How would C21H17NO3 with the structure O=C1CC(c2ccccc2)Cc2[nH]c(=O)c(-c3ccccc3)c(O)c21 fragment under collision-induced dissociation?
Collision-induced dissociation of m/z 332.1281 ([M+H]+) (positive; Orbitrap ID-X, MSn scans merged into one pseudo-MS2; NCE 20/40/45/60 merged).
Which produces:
42.0338/0.06
51.0229/0.05
77.0385/0.25
91.0541/0.04
95.0491/0.13
103.0541/0.40
129.0698/0.03
131.0491/0.63
143.0729/0.04
144.0808/0.17
145.0648/0.04
172.0758/0.13
186.0914/0.03
214.0863/0.77
232.0969/0.31
276.1384/0.20
304.1335/0.04
332.1282/1.00
